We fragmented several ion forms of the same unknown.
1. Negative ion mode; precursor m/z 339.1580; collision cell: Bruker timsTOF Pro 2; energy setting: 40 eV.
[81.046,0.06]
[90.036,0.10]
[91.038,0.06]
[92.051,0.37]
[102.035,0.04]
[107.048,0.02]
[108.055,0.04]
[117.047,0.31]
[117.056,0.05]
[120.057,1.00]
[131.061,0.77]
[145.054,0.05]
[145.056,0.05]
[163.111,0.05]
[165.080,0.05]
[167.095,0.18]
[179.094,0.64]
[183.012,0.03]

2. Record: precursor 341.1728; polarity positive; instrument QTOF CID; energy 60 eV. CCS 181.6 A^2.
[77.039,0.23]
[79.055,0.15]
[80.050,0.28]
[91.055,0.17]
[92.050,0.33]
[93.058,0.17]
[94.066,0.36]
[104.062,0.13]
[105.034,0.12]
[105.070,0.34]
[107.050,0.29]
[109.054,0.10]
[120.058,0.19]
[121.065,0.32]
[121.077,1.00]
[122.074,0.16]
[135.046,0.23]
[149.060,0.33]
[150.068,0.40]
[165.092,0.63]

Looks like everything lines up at 340.1653 from 339.1580 as [M-H]-; 340.1655 from 341.1728 as [M+H]+ neutral.
Empirical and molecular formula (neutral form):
C17H20N6O2
Assigned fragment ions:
from the [M-H]- precursor, 179.094 C8H11N4O-, 167.095 C7H11N4O-, 131.061 C8H7N2-, 120.057 C6H6N3-, 92.051 C6H6N-
Top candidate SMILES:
c1ccccc1Cc1noc(CN2CC(OC)C(c3c[nH]nn3)C2)n1
